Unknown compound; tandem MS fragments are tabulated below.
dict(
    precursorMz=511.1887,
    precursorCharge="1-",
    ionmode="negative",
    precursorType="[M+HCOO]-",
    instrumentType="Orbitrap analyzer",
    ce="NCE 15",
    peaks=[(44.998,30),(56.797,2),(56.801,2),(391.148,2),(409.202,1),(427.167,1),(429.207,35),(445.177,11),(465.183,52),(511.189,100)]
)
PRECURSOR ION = C26H33ClFO7-
FRAGMENTS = 465.183 C25H31ClFO5-, 445.177 C25H30ClO5-, 429.207 C25H30FO5-, 44.998 CHO2-
FORMULA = C25H32ClFO5
CLASS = Lipids and lipid-like molecules > Steroids and steroid derivatives > Pregnane steroids
NAME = Clobetasol propionate
SMILES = CCC(=O)OC1(C(=O)CCl)C(C)CC2C3CCC4=CC(=O)C=CC4(C)C3(F)C(O)CC21C
